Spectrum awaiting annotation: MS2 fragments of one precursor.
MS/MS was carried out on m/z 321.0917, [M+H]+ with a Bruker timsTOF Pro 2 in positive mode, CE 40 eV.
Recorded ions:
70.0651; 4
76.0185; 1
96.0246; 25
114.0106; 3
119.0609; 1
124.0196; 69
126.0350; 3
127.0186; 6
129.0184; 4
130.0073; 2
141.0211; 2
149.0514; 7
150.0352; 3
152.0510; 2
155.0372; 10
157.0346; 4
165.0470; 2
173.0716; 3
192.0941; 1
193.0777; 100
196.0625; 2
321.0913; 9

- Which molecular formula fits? C15H14ClFN4O
- Molecular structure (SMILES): O=C(c1cncc(F)c1)N1CCN(c2ccncc2Cl)CC1
